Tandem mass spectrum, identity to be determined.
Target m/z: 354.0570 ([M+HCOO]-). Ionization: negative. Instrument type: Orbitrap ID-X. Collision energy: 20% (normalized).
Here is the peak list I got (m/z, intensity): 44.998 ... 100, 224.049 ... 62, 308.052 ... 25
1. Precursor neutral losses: CH2O2 (formic acid from the adduct) to 308.052
2. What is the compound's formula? C15H16ClNO2S
3. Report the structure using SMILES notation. O=C(CCc1cccc(Cl)c1)NCC(O)c1cccs1
